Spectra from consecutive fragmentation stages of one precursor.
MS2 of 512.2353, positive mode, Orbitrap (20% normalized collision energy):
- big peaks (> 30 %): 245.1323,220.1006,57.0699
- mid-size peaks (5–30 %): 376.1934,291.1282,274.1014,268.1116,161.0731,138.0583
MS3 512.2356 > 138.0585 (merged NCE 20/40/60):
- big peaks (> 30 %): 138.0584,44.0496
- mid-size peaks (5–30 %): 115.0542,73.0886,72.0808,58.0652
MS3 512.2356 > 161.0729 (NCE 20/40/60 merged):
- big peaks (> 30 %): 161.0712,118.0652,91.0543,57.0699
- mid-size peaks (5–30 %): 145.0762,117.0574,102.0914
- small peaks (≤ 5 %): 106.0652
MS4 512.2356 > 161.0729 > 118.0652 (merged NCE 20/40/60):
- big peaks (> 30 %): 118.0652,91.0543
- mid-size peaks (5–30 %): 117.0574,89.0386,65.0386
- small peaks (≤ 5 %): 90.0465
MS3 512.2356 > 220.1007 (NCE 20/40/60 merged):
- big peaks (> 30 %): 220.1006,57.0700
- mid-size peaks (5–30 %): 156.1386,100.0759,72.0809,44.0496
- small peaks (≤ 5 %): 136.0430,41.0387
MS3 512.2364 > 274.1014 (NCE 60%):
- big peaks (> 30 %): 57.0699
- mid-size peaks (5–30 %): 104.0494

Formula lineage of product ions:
C23H38N5O4S2+ -(C19H26N4O2S)-> C4H12NO2S+
C23H38N5O4S2+ -(C9H22N2O3S)-> C14H16N3OS+
Adduct: [M+H]+
Determine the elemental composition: C23H37N5O4S2
SMILES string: CCNCCS(=O)(=O)NCC1(c2ccccc2)SC(NC(=O)C(C)(C)C)=NN1C(=O)C(C)(C)C
Identify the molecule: Litronesib
